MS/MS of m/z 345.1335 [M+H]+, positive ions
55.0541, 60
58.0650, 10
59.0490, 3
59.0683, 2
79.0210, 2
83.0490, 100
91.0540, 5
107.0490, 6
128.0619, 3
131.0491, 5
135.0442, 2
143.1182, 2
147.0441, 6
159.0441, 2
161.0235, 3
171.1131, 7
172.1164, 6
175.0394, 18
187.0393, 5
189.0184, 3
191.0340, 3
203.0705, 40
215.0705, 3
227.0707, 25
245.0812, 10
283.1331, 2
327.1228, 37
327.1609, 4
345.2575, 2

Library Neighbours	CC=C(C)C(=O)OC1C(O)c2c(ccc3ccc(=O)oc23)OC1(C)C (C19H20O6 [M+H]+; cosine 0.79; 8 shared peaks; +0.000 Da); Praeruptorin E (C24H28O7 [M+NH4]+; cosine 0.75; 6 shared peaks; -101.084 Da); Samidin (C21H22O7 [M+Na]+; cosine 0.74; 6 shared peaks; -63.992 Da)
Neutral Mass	344.1260
Formula	C19H20O6
Precursor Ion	C19H21O6+
Class	Coumarins and derivatives / Pyranocoumarins
Groups	ester; alcohol; benzene ring
Name	Qianhucoumarin A
Smiles	CC=C(C)C(=O)OC1c2c(ccc3ccc(=O)oc23)OC(C)(C)C1O
Main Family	Apiaceae
Instrument	Orbitrap ID-X
Collision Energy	stepped or merged NCE 15/20/60
